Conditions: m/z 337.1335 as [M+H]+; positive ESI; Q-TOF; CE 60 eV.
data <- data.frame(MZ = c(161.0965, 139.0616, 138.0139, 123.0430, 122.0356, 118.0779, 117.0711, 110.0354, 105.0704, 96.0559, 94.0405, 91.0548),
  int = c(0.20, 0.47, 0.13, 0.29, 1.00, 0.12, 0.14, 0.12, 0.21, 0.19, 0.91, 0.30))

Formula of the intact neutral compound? C15H20N4O3S
Q: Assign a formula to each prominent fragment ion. 139.0616 C5H7N4O+, 122.0356 C5H4N3O+, 94.0405 C4H4N3+
Which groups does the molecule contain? amide, sulfonamide, benzene ring, pyrazole
Give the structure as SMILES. Cn1ncc(NS(=O)(=O)c2ccc(C(C)(C)C)cc2)c1C(N)=O
